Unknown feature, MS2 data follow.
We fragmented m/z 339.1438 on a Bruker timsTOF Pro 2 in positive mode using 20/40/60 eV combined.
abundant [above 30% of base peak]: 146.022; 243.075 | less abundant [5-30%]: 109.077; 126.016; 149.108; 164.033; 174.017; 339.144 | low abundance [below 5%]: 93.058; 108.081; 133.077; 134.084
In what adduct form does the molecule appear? [M+H]+
What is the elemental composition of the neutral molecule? C16H17F3N4O
Which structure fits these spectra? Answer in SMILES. c1cc(C(=O)N2CCCC2c2c(C)n[nH]c2C)ncc1C(F)(F)F
